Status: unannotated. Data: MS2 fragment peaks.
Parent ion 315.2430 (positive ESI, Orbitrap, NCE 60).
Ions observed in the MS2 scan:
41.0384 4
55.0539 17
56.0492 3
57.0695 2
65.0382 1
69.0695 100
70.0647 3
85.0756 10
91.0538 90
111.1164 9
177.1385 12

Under [M+H]+, neutral M equals 315.2430 - 1.0073 = 314.2357 Da.
Exam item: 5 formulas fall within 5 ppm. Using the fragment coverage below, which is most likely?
C20H30N2O -0.3 ppm, 100%
C17H31FN2O2 -3.9 ppm, 60%
C13H27FN8 +4.6 ppm, 100%
C20H30N2O or C13H27FN8? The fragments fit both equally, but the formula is C20H30N2O (-0.3 ppm, RDBE 7).
With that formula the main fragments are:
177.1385 C11H17N2+, loss of C9H14O
91.0538 C7H7+, loss of C13H24N2O; benzyl/tropylium
85.0756 C4H9N2+, loss of C16H22O
69.0695 C5H9+, loss of C15H22N2O
55.0539 C4H7+, loss of C16H24N2O
Here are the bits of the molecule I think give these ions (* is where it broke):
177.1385 *N1CCN(Cc2ccccc2)CC1
91.0538 *Cc1ccccc1
85.0756 *N1CCN(*)CC1
Our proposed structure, CCC1CCC(C(=O)N2CCN(Cc3ccccc3)CC2)CC1, matches the formula C20H30N2O.
